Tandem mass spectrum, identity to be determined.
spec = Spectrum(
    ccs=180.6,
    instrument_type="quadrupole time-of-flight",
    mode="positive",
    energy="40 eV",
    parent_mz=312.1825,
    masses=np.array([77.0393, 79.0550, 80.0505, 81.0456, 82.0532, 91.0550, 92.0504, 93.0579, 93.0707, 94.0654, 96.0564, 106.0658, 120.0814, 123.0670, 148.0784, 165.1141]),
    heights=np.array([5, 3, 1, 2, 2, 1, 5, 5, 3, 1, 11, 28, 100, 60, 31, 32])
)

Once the [M+H]+ adduct is accounted for, M = 312.1825 - 1.0073 = 311.1752 Da.
Elemental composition C17H21N5O (+2.0 ppm, RDBE 10), picked from 21 formulas within 10 ppm.
Peak-by-peak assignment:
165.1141 C8H13N4+, loss of C9H9NO
123.0670 C5H7N4+, loss of C12H15NO
120.0814 C8H10N+, loss of C9H12N4O
106.0658 C7H8N+, loss of C10H14N4O
93.0579 C6H7N+, loss of C11H15N4O
92.0504 C6H6N+, loss of C11H16N4O
77.0393 C6H5+, loss of C11H17N5O
Each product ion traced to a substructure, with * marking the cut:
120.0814 *CCc1cncc(C)c1
106.0658 *Cc1cncc(C)c1
93.0579 *c1cncc(C)c1
92.0504 *c1cncc(C)c1
Hit: 3-methyl-5-(2-{3-[1-methyl-3-(propan-2-yl)-1H-pyrazol-4-yl]-1,2,4-oxadiazol-5-yl}ethyl)pyridine, C17H21N5O, CC(C)c1nn(C)cc1-c1noc(CCc2cncc(C)c2)n1
